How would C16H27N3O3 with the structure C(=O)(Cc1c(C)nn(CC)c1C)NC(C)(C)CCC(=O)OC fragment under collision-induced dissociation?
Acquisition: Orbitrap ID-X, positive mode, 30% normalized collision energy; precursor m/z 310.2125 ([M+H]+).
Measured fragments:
310.212 / 48 C16H28N3O3+, 187.054 / 25, 182.129 / 363 C9H16N3O+, 171.092 / 180, 165.102 / 175 C9H13N2O+, 139.086 / 29 C7H11N2O+, 137.107 / 999 C8H13N2+, 129.091 / 313 C7H13O2+, 123.055 / 157, 97.065 / 195 C6H9O+, 69.070 / 297 C5H9+
